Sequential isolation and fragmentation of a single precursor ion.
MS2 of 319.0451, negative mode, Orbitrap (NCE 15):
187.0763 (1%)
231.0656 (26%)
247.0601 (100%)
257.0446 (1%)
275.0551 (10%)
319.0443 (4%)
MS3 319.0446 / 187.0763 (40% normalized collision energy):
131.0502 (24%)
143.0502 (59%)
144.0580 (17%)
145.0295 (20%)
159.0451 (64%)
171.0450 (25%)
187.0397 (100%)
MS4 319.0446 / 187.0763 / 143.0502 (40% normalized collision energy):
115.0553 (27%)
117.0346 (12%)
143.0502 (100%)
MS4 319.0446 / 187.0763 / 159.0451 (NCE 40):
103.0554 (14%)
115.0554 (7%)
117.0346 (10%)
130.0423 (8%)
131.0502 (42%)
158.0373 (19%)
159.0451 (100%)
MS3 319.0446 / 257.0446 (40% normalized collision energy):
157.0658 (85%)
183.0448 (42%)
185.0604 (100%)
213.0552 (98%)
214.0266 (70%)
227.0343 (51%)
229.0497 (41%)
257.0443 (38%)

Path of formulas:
C15H11O8-, minus C3O6 gives C12H11O2-, minus C2H4O gives C10H7O-
C15H11O8-, minus C3O6 gives C12H11O2-, minus C2H4 gives C10H7O2-
C15H11O8-, minus CH2O3 gives C14H9O5-
ADDUCT	[M-H]-
FORMULA	C15H12O8
SMILES	COc1cc(O)c(C(=O)O)c(-c2c(C)cc(C(=O)O)oc2=O)c1
NAME	alternarian acid
MAIN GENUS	Alternaria
